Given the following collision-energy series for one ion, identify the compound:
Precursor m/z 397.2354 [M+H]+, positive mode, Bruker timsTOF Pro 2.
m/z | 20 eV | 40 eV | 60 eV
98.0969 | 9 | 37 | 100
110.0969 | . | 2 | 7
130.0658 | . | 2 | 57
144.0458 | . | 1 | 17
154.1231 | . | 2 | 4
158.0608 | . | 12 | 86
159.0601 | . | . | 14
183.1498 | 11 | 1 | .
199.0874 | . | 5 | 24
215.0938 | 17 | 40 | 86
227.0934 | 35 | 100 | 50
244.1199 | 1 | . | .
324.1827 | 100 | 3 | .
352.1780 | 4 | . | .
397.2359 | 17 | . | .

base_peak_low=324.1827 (C18H22N5O+); base_peak_high=98.0969 (C6H12N+)
Formula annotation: C21H28N6O2
Identify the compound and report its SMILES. CCNC(=O)C1(NCc2nnc3n(C)c(=O)c4cc(C)ccc4n23)CCCCC1
